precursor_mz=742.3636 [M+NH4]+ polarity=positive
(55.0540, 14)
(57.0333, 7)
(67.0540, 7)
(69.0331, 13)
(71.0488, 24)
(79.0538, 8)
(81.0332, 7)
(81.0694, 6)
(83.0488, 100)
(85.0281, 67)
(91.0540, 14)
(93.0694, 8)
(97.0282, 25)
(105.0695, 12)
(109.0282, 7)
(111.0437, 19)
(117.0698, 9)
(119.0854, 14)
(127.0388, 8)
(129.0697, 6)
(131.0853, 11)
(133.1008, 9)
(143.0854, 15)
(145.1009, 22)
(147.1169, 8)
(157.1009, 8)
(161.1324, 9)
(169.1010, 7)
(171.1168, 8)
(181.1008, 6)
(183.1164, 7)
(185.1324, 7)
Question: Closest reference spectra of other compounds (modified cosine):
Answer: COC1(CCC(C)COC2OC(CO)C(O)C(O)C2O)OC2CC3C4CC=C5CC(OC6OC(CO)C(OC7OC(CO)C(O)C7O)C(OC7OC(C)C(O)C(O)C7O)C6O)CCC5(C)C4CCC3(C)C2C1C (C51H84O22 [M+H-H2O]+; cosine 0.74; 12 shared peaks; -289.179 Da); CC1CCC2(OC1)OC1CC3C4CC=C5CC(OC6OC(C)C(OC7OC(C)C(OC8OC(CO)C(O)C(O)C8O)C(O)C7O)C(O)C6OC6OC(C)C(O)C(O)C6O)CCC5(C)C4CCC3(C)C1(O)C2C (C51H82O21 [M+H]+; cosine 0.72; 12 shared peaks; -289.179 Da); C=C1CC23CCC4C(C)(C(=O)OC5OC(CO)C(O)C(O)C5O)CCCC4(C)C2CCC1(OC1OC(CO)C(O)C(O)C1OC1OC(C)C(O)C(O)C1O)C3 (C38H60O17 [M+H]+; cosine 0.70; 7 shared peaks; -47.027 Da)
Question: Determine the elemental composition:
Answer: C36H52O15
Question: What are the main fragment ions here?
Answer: 145.1009 C11H13+, 143.0854 C11H11+, 111.0437 C6H7O2+, 97.0282 C5H5O2+, 91.0540 C7H7+, 85.0281 C4H5O2+, 83.0488 C5H7O+, 71.0488 C4H7O+
Question: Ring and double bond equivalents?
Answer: 11
Question: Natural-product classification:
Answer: Terpenoids; Steroids; Bufadienolides
Question: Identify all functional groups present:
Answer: aldehyde; alcohol; glycoside; steroid-type tetracycle
Question: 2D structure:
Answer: CC1OC(OC2CCC3(C=O)C4CCC5(C)C(c6ccc(=O)oc6)CCC5(O)C4CCC3(O)C2)C(O)C(O)C1OC1OC(CO)C(O)C(O)C1O
Question: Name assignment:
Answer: Hellebrin
Question: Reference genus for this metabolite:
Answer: Helleborus
Question: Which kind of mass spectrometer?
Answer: Orbitrap ID-X
Question: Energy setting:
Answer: 60% (normalized)
